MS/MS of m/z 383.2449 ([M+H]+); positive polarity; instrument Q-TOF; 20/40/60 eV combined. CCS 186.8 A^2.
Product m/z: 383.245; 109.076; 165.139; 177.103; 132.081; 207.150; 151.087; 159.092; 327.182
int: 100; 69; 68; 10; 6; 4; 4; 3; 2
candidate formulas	C22H30N4O2 (+2.0 ppm), C17H36FN2O4P (-5.4 ppm), C11H30N10O5 (-6.4 ppm); 43 CHNOPSFCl formulas within 10 ppm
formula	C22H30N4O2
fragments	207.150 C12H19N2O+; 177.103 C10H13N2O+; 165.139 C10H17N2+; 132.081 C9H10N+; 109.076 C6H9N2+
smiles	Cc1cccc2c1C(=O)NCCN2C(=O)CCc1c(C)nn(CC(C)C)c1C
